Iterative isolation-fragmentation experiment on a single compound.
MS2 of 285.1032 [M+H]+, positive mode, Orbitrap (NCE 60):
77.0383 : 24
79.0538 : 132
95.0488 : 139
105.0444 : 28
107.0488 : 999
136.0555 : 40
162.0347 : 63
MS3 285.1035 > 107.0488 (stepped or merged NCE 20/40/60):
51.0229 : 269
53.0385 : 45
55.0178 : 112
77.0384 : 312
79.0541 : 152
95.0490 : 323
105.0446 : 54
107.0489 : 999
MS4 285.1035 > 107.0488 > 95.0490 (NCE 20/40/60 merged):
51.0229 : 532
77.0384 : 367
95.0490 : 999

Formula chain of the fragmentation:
C16H14FN2O2+ -(C9H7FN2O)-> C7H7O+ -(C)-> C6H7O+
Q: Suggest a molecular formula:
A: C16H13FN2O2
Q: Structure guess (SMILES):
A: O=C(NCc1cccc(O)c1)c1cc2cc(F)ccc2[nH]1
